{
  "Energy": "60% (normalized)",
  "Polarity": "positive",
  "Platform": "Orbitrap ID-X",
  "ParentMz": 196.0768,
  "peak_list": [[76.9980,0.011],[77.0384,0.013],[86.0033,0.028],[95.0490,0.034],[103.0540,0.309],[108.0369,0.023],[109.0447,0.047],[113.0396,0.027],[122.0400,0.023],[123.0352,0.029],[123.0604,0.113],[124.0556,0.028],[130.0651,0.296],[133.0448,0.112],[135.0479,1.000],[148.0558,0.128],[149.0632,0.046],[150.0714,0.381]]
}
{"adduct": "[M+H]+", "formula": "C10H10FNO2", "smiles": "c12ccc(F)cc1CC(C(=O)O)CN2"}
